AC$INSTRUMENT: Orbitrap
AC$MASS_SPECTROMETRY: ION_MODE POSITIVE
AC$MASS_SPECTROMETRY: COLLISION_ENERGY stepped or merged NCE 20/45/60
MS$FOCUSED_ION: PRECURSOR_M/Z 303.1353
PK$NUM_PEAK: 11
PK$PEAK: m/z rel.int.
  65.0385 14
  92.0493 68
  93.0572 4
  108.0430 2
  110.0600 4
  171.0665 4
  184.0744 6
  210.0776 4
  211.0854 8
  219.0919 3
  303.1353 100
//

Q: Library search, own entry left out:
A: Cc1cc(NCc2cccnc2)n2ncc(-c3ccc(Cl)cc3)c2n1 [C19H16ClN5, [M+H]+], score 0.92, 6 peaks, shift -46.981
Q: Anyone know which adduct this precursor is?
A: [M+H]+
Q: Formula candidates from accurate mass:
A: C17H14N6 (+0.1 ppm), C13H19FN2O5 (+0.7 ppm), C10H24Cl2N4O2 (+1.3 ppm), C8H23ClN6O2S (-3.8 ppm); 21 CHNOPSFCl formulas within 5 ppm
Q: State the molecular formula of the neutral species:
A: C17H14N6
Q: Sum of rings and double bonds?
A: 14
Q: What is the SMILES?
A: c1ccc(-c2cc(NCc3cccnc3)n3ncnc3n2)cc1
